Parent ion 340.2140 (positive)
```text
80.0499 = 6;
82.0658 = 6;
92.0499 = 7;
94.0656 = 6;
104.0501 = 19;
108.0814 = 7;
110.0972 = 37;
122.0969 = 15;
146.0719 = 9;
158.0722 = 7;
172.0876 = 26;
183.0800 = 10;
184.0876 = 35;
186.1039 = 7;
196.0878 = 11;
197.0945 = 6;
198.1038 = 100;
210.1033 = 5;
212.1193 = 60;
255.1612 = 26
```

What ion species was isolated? [M+H]+
Proposed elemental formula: C19H25N5O
Propose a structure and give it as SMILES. CCN1CCC(N2CCC(c3nc(-c4ccccc4)n[nH]3)CC2)C1=O
Instrument: Bruker timsTOF Pro 2
Collision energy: 60 eV
Collision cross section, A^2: 181.2
